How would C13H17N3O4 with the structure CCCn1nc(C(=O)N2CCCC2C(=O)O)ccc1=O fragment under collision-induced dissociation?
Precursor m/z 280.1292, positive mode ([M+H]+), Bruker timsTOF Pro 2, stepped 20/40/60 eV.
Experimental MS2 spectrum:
70.066;0.31 C4H8N+|95.024;0.21 C4H3N2O+|123.019;0.50 C5H3N2O2+|165.066;0.48 C8H9N2O2+|192.077;0.72 C9H10N3O2+|234.124;0.28 C12H16N3O2+|238.083;0.14 C10H12N3O4+|280.130;1.00 C13H18N3O4+
